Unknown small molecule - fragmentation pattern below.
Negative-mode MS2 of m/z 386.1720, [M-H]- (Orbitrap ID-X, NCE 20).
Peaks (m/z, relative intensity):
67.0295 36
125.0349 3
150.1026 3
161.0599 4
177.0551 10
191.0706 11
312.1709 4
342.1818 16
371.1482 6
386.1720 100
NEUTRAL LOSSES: CH3 (a methyl radical) to 371.1482, CO2 (carbon dioxide) to 342.1818
FORMULA: C20H25N3O5
SMILES: COc1cccc(CCC(=O)N2CCC(n3cc(C(=O)O)cn3)CC2)c1OC
